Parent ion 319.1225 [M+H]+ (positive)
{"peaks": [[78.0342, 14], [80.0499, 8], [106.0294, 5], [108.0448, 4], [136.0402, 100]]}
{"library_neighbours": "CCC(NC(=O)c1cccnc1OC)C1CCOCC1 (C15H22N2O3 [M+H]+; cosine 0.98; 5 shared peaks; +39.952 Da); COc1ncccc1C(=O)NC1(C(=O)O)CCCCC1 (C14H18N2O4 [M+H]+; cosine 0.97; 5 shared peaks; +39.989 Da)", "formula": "C15H18N4O2S", "fragments": "136.0402 C7H6NO2+; 108.0448 C6H6NO+; 106.0294 C6H4NO+; 80.0499 C5H6N+; 78.0342 C5H4N+", "rdbe": "9", "smiles": "COc1ncccc1C(=O)N1CCN(c2nc(C)cs2)CC1", "instrument": "Bruker timsTOF Pro 2", "collision_energy": "40 eV", "ccs": "175.6"}
